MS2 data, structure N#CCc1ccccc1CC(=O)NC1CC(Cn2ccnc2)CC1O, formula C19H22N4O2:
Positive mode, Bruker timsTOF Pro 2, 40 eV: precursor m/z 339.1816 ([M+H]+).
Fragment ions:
69.045,21 "C3H5N2+"
77.039,9 "C6H5+"
79.055,20 "C6H7+"
96.082,100 "C6H10N+"
97.066,15 "C6H9O+"
103.055,13 "C8H7+"
114.092,16 "C6H12NO+"
130.066,90 "C9H8N+"
CCS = 177.7
